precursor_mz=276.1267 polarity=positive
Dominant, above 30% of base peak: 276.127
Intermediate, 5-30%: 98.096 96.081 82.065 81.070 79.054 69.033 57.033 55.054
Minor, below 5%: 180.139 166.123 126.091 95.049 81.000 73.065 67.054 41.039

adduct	[M+H]+
formula	C12H21NO4S
fragments	98.096 C6H12N+, 96.081 C6H10N+, 82.065 C5H8N+, 81.070 C6H9+, 79.054 C6H7+, 69.033 C4H5O+, 57.033 C3H5O+, 55.054 C4H7+
smiles	CC1(C(=O)N2CCC(CS(C)(=O)=O)CC2)COC1
instrument	Orbitrap ID-X
collision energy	NCE 20/45/60 merged
